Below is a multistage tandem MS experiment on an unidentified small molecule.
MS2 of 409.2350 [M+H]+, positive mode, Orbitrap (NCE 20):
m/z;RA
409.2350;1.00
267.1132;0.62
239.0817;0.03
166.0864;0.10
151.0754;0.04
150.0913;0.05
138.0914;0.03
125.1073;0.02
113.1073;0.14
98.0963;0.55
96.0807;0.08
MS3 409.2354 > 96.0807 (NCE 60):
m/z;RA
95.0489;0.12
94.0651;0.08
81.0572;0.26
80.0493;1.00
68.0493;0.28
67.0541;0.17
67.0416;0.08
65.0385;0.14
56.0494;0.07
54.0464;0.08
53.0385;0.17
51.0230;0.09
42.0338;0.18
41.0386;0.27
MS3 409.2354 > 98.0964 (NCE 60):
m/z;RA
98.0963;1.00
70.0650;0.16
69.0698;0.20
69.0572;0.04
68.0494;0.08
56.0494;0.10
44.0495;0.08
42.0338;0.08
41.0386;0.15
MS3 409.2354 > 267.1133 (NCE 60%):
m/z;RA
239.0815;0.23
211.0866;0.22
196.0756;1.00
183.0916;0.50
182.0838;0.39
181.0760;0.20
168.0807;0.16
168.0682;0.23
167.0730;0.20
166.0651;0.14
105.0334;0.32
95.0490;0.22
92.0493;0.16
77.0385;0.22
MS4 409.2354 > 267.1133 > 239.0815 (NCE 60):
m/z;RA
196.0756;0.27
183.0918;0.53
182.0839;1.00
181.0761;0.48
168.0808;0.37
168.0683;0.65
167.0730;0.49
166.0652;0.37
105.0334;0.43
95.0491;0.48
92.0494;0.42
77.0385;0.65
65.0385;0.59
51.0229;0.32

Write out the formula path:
C22H29N6O2+ -(C16H19N5O2)-> C6H10N+
C22H29N6O2+ -(C16H17N5O2)-> C6H12N+
1. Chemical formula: C22H28N6O2
2. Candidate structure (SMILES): c1(Oc2ccc(CNCC3CCNCC3)cc2OCC)nnnn1-c1ccccc1
